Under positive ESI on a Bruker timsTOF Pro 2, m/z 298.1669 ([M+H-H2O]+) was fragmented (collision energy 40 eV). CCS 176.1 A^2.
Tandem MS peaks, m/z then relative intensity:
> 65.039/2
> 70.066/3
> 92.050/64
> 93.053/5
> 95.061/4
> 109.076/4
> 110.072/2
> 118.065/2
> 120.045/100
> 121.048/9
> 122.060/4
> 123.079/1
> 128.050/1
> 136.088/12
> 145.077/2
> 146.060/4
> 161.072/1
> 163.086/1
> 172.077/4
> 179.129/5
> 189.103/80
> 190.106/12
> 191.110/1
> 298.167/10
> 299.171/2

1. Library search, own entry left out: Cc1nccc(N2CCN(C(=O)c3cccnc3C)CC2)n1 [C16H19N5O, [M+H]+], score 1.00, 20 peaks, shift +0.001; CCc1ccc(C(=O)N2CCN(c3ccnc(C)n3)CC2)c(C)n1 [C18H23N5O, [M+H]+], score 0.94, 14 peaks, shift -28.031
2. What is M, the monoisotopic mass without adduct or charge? 315.1695
3. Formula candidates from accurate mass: C16H21N5O2 (+2.1 ppm), C15H26ClN3O2 (-3.7 ppm), C13H25N5O2S (-8.6 ppm); 24 CHNOPSFCl formulas within 10 ppm
4. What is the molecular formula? C16H21N5O2
5. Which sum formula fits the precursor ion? C16H20N5O+
6. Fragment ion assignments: 189.103 C11H13N2O+, 172.077 C11H10NO+, 146.060 C9H8NO+, 136.088 C7H10N3+, 122.060 C7H8NO+, 120.045 C7H6NO+, 95.061 C5H7N2+, 92.050 C6H6N+
7. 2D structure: Cc1ccc(C(=O)N(C)CC2OCCC2c2ncn[nH]2)nc1C
8. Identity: N,5,6-trimethyl-N-{[(2S,3S)-3-(1H-1,2,4-triazol-5-yl)oxolan-2-yl]methyl}pyridine-2-carboxamide
